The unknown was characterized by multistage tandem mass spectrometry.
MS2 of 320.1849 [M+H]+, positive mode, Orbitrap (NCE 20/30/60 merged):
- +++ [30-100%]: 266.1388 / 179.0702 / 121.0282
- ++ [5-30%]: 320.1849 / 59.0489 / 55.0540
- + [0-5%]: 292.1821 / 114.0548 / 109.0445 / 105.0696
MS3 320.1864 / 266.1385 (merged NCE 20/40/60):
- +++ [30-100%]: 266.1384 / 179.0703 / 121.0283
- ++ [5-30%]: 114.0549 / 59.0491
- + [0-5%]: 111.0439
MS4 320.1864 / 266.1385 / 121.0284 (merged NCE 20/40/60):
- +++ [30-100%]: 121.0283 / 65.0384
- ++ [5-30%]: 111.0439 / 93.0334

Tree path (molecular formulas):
C18H26NO4+, minus C4H6 gives C14H20NO4+, minus C7H15NO2 gives C7H5O2+
Best-fit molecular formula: C18H25NO4
Tentative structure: C1CC1COC1CCN(C(=O)c2ccc(OCCOC)cc2)C1
